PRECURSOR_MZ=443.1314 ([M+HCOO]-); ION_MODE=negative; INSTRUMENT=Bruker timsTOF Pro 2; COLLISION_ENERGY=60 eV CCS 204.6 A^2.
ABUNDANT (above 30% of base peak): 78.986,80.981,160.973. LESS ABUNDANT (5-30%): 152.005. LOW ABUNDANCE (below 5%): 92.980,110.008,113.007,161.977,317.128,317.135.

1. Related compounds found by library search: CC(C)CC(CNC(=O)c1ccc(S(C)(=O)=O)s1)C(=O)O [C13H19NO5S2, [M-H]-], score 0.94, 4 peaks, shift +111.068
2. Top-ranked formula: C18H26N2O4S2
3. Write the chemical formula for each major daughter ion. 160.973 C5H5O2S2-; 152.005 C6H4N2OS-; 92.980 C5HS-; 80.981 C4HS-; 78.986 CH3O2S-
4. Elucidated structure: CS(=O)(=O)c1ccc(CNC(=O)N2CC3(CCC3)C2C2CCOCC2)s1
